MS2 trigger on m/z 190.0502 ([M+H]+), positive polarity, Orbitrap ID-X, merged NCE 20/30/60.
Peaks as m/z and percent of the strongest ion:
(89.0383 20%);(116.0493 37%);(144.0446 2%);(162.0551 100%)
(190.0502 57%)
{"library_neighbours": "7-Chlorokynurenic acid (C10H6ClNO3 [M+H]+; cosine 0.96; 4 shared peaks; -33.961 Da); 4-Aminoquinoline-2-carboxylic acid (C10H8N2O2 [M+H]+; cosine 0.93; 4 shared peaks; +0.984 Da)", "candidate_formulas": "C10H7NO3 (+1.7 ppm), C5H10F3NOS (-3.2 ppm), C7H8FNO4 (-4.3 ppm); 4 CHNOPSFCl formulas within 5 ppm", "formula": "C10H7NO3", "class": "Quinolines and derivatives / Quinoline carboxylic acids", "np_class": "Alkaloids > Anthranilic acid alkaloids", "smiles": "c1(=O)cc(C(=O)O)[nH]c2ccccc12", "name": "kynurenic acid", "main_genus": "Homo"}
